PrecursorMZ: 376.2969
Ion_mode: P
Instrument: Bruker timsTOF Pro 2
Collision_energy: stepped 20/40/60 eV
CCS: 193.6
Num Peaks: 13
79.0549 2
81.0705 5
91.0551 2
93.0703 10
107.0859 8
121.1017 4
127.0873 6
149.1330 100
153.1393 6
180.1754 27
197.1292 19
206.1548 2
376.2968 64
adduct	[M+H]+
formula	C22H37N3O2
smiles	CC(C)C(=O)N1CCC(NC(=O)N(C)CC23CC4CC(CC(C4)C2)C3)CC1
